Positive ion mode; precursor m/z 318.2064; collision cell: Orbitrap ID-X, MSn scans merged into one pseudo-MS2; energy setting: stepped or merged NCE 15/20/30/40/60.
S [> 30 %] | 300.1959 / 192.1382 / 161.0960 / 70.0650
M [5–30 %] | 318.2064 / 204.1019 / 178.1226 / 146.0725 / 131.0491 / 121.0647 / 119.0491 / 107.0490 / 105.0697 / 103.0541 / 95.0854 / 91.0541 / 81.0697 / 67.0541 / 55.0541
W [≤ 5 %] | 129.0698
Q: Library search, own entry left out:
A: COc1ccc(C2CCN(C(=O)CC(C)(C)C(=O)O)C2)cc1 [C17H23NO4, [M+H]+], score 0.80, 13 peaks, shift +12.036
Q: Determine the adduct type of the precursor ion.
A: [M+H]+
Q: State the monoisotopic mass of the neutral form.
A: 317.1991
Q: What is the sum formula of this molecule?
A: C19H27NO3
Q: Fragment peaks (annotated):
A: 300.1959 C19H26NO2+; 161.0960 C11H13O+; 70.0650 C4H8N+
Q: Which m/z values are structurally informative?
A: 91.0541 = benzyl/tropylium; 70.0650 = pyrrolinium (proline/pyrrolidine immonium)
Q: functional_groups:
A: amide; alcohol; methoxy; benzene ring; pyrrolidine
Q: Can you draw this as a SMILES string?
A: COc1ccccc1C1CCCN1C(=O)CC1(O)CCCCC1
